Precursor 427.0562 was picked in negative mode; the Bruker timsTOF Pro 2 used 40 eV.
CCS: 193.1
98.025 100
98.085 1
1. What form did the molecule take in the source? [M-H]-
2. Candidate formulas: C25H6F2N6 (+3.0 ppm), C18H15F3N2O5S (-4.4 ppm), C18H19F2N2O2PS2 (+9.6 ppm); 325 CHNOPSFCl formulas within 10 ppm
3. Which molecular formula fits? C18H15F3N2O5S
4. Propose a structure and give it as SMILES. S(=O)(=O)(Nc1ccc(CN2C(=O)CCC2=O)cc1)c1ccccc1OC(F)(F)F
5. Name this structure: N-{4-[(2,5-dioxopyrrolidin-1-yl)methyl]phenyl}-2-(trifluoromethoxy)benzene-1-sulfonamide
